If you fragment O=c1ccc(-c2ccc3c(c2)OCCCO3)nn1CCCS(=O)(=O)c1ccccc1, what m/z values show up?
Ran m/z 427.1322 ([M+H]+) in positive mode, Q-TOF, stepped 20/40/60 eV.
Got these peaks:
(77.040, 8) C6H5+|(125.006, 4) C6H5OS+|(141.001, 11) C6H5O2S+|(143.060, 2) C9H7N2+|(171.056, 6) C10H7N2O+|(183.049, 21) C9H11O2S+|(187.051, 3) C10H7N2O2+|(188.058, 3)|(199.051, 8) C11H7N2O2+|(201.060, 4)|(216.054, 3) C11H8N2O3+|(229.082, 12)|(245.093, 5) C13H13N2O3+|(257.094, 20)|(285.125, 55) C16H17N2O3+|(427.133, 100) C22H23N2O5S+
Collision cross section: 202.8
